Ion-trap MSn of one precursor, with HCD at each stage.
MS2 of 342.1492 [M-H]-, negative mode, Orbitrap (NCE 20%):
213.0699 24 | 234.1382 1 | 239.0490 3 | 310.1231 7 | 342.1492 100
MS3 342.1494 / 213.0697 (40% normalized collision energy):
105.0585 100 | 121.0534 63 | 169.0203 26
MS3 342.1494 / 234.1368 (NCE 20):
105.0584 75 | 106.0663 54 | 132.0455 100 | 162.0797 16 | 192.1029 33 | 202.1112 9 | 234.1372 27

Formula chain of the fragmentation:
C15H24N3O4S-, minus C6H11NO2 gives C9H13N2O2S-
C15H24N3O4S-, minus C2H6NO2S gives C13H18N2O2-
1. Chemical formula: C15H25N3O4S
2. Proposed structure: COCCCN(C)C(=O)Nc1ccc(S(=O)(=O)N(C)C)c(C)c1
